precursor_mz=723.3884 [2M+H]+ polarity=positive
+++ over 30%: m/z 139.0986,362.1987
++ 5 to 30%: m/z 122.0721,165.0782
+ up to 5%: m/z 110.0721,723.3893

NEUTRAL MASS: 361.1903
FORMULA: C21H23N5O
FRAGMENTS: 362.1987 C21H24N5O+, 165.0782 C7H9N4O+, 139.0986 C6H11N4+, 122.0721 C6H8N3+
SMILES: Cc1cccc(-c2cccc(CNC(=O)NCc3nnc4n3CCC4)c2)c1
INSTRUMENT: Bruker timsTOF Pro 2
COLLISION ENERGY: 20/40/60 eV combined
CCS: 254.0
